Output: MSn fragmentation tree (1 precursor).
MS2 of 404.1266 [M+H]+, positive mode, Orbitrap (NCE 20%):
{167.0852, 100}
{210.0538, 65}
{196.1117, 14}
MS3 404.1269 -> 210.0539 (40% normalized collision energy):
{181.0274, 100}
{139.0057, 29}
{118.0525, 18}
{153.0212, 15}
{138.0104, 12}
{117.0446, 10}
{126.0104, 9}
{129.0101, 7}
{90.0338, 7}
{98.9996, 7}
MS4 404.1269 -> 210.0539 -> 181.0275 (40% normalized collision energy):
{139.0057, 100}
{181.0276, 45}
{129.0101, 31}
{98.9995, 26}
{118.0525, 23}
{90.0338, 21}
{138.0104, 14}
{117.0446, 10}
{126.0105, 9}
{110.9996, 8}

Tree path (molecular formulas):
C22H19ClN5O+ -(C14H10O)-> C8H9ClN5+ -(CH3N)-> C7H6ClN4+
Q: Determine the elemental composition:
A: C22H18ClN5O
Q: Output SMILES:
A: O=C(NCc1nnnn1-c1ccc(Cl)cc1)C(c1ccccc1)c1ccccc1
